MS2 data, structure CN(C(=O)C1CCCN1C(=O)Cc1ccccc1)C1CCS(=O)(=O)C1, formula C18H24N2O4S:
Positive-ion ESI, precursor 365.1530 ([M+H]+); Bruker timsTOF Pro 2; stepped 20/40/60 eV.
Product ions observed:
65.0379 = 10.6 "C5H5+"; 70.0662 = 91.5 "C4H8N+"; 91.0546 = 49.0 "C7H7+"; 91.0576 = 21.1; 188.1046 = 71.0; 188.1091 = 100.0 "C9H18NOS+"; 216.0980 = 57.2; 217.1081 = 17.8; 245.0792 = 6.9; 365.1545 = 6.1 "C18H25N2O4S+"
